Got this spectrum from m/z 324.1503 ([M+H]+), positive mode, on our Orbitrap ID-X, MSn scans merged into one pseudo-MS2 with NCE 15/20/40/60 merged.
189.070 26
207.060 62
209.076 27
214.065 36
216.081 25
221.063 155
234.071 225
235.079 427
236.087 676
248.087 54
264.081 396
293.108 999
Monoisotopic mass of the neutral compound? 323.1434
Give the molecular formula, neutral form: C19H18FN3O
What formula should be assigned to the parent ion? C19H19FN3O+
What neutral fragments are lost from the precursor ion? CH5N (methylamine) to 293.108
What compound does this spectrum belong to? Rucaparib
Identify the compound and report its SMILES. CNCc1ccc(-c2[nH]c3cc(F)cc4c3c2CCNC4=O)cc1
